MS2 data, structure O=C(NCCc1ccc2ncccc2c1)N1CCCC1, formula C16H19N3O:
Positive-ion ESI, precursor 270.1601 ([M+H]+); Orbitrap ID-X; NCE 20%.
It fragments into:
• 72.0807 → 0.05 C4H10N+
• 98.0601 → 0.13 C5H8NO+
• 156.0808 → 0.39 C11H10N+
• 199.0868 → 0.56 C12H11N2O+
• 270.1606 → 1.00 C16H20N3O+
